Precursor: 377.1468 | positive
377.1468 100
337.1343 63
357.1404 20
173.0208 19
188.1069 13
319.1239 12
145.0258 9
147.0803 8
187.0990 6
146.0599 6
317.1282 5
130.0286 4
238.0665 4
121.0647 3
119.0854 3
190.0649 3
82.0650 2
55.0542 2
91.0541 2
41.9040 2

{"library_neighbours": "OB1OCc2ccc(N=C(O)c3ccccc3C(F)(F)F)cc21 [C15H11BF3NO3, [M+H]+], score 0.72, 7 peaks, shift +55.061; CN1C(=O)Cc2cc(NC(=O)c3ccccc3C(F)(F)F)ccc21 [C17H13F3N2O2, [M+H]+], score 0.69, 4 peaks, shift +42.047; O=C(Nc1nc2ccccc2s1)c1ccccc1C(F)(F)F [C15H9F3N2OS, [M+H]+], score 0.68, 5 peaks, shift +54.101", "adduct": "[M+H]+", "formula": "C20H19F3N2O2", "fragments": "357.1404 C20H19F2N2O2+, 337.1343 C20H18FN2O2+, 319.1239 C20H16FN2O+, 188.1069 C12H14NO+, 187.0990 C12H13NO+, 173.0208 C8H4F3O+, 146.0599 C9H8NO+, 145.0258 C7H4F3+", "neutral_losses": "FH (hydrogen fluoride) to 357.1404", "groups": "amide; lactam; benzene ring; trifluoromethyl", "smiles": "Cc1cc(NC(=O)c2ccccc2C(F)(F)F)ccc1N1CCCCC1=O", "instrument": "Orbitrap ID-X, MSn scans merged into one pseudo-MS2", "collision_energy": "merged NCE 20/40/45/60"}
